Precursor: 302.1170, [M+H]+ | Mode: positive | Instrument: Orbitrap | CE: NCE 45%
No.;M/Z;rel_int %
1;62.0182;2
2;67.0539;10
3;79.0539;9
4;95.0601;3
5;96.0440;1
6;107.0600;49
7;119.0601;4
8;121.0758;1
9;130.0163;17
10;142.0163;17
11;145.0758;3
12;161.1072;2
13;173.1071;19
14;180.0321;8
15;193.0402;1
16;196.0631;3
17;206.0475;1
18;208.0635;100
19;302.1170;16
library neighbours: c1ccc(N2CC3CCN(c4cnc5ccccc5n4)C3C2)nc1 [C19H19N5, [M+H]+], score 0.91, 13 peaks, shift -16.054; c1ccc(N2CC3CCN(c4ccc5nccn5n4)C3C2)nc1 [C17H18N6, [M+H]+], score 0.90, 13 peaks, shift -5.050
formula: C15H16ClN5
smiles: Clc1cnc(N2CCC3CN(c4ccccn4)CC32)nc1
